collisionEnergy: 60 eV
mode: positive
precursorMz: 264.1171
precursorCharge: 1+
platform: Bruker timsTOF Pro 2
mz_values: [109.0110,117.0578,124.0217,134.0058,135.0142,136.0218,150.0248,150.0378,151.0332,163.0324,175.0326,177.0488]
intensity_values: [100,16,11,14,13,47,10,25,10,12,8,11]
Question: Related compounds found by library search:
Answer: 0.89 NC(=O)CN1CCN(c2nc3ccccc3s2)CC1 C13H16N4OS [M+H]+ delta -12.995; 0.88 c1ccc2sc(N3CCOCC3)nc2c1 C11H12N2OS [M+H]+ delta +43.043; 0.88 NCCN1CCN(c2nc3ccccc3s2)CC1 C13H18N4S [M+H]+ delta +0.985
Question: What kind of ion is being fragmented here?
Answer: [M+H]+
Question: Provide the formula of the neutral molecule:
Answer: C13H17N3OS
Question: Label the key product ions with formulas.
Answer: 177.0488 C9H9N2S+; 163.0324 C8H7N2S+; 136.0218 C7H6NS+; 135.0142 C7H5NS+; 134.0058 C7H4NS+
Question: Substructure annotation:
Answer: alcohol, tertiary amine, benzene ring, piperazine, thiazole
Question: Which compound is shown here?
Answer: 2-[4-(1,3-benzothiazol-2-yl)piperazin-1-yl]ethan-1-ol
Question: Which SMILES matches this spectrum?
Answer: OCCN1CCN(c2nc3ccccc3s2)CC1
